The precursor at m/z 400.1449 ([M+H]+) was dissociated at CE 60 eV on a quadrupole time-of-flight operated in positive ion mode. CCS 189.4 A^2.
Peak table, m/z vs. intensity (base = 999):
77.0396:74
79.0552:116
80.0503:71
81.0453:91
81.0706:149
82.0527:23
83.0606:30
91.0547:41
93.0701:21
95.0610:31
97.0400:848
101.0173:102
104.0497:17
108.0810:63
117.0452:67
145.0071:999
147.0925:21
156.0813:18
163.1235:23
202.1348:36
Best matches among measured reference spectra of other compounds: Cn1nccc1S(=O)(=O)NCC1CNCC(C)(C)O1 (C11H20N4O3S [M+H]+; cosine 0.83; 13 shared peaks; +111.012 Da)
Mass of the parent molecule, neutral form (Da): 399.1365
Suggest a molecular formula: C19H21N5O3S
Can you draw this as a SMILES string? Cn1nccc1S(=O)(=O)N1CC2CCCC2(c2nc(-c3ccccc3)no2)C1
